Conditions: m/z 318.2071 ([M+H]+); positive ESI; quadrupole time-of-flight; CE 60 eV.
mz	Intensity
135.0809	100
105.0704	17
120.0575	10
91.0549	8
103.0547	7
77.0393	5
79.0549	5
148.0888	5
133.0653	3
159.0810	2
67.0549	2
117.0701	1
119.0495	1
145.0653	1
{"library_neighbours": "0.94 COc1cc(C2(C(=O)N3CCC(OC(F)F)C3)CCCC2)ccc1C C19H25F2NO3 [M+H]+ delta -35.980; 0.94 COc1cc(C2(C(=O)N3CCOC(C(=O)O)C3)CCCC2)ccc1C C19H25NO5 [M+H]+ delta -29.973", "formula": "C19H27NO3", "diagnostic_ions": "77.0393 = phenyl", "smiles": "COc1cc(C2(C(=O)NC3CCOCC3)CCCC2)ccc1C", "name": "1-(3-methoxy-4-methylphenyl)-N-(oxan-4-yl)cyclopentane-1-carboxamide"}
